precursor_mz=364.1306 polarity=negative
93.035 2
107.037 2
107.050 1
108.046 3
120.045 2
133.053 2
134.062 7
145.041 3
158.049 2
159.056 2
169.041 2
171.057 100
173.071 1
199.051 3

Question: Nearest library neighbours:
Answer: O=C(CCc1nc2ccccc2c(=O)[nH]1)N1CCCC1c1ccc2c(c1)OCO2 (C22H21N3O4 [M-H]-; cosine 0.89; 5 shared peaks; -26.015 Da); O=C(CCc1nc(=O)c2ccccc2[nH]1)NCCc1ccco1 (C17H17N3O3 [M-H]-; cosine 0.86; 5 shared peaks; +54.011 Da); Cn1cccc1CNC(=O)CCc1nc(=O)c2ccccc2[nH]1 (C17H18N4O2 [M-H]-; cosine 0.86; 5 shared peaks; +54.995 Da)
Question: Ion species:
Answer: [M-H]-
Question: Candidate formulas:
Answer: C20H19N3O4 (+0.9 ppm), C16H26F2NO2PS (-3.1 ppm), C18H24NO5P (-3.7 ppm); 88 CHNOPSFCl formulas within 10 ppm
Question: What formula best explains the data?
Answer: C20H19N3O4
Question: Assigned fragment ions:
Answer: 171.057 C10H7N2O-, 145.041 C8H5N2O-, 134.062 C8H8NO-, 108.046 C6H6NO-
Question: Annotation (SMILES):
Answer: O=C(CCc1nc2ccccc2c(=O)[nH]1)Nc1ccc2c(c1)OCCCO2
Question: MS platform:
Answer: Bruker timsTOF Pro 2
Question: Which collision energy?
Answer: 60 eV
Question: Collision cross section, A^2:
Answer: 192.1
